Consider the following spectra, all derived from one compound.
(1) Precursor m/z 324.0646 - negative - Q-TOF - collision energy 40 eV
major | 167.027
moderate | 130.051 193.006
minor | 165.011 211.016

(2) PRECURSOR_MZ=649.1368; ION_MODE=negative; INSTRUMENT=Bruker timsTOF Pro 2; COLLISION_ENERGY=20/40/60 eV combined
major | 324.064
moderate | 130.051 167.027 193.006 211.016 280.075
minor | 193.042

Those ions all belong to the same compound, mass 325.0719 from 324.0646 as [M-H]-; 325.0720 from 649.1368 as [2M-H]-.
Give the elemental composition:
C15H16ClNO5
Assigned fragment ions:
from the [2M-H]- precursor, 324.064 C15H15ClNO5-; 280.075 C14H15ClNO3-; 193.006 C10H6ClO2-; 167.027 C9H8ClO-; 130.051 C5H8NO3-
Structural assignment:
C1c2cc(Cl)ccc2OCC1C(=O)N1CCOCC1C(=O)O
